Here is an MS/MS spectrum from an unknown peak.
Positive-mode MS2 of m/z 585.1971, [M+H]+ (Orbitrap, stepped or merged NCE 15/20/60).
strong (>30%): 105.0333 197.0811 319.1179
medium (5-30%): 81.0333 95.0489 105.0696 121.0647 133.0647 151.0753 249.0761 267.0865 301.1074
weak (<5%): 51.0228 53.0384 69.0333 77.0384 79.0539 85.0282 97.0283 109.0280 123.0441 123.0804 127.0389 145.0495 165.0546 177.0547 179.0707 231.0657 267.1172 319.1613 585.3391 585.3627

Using [M+H]+, the arithmetic 585.1971 - 1.0073 gives 584.1898 Da for M.
5 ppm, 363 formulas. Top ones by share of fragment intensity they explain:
C21H34F2N6O7S2 0.0 ppm, 100%
C26H29ClN8O6 -0.1 ppm, 100%
C25H29N8O7P +0.2 ppm, 100%
C23H32N6O10S -0.4 ppm, 100%
C30H32O12 +0.8 ppm, 100%
Tie-break: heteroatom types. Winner C30H32O12 (+0.8 ppm, RDBE 15); runner-up C26H29ClN8O6 needs more element kinds.
Fragments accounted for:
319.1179 C17H19O6+, loss of C13H14O6
301.1074 C17H17O5+, loss of C13H16O7
267.0865 C13H15O6+, loss of C17H18O6
249.0761 C13H13O5+, loss of C17H20O7
197.0811 C10H13O4+, loss of C20H20O8
105.0333 C7H5O+, loss of C23H28O11; benzoyl
95.0489 C6H7O+, loss of C24H26O11
Substructure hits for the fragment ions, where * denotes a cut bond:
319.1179 *OC12CC3C4(O)CC1(C)OC(O4)C32COC(=O)c1ccccc1
301.1074 *C12CC3C4(O)CC1(C)OC(O4)C32COC(=O)c1ccccc1
267.0865 *C1OC(COC(=O)c2ccccc2)C(O)C(O)C1O
Confirmed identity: Benzoylpaeoniflorin, C30H32O12, CC12CC3(O)OC(O1)C1(COC(=O)c4ccccc4)C3CC21OC1OC(COC(=O)c2ccccc2)C(O)C(O)C1O
Biosynthetic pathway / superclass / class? Terpenoids > Monoterpenoids
Which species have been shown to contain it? Paeonia lactiflora, Paeonia emodi and 6 more
